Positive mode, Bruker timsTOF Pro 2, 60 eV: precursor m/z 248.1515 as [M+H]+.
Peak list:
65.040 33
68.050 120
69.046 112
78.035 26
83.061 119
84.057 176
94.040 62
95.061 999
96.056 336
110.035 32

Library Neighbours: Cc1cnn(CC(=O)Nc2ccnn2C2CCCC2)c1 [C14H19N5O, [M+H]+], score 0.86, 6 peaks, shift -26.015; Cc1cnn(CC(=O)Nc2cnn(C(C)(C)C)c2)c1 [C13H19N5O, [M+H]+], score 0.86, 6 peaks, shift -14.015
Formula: C12H17N5O
Precursor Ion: C12H18N5O+
Fragments: 96.056 C4H6N3+, 95.061 C5H7N2+, 84.057 C3H6N3+, 83.061 C4H7N2+, 69.046 C3H5N2+
Smiles: Cc1cnn(CC(=O)Nc2ccnn2C(C)C)c1
Name: 2-(4-methyl-1H-pyrazol-1-yl)-N-[1-(propan-2-yl)-1H-pyrazol-5-yl]acetamide
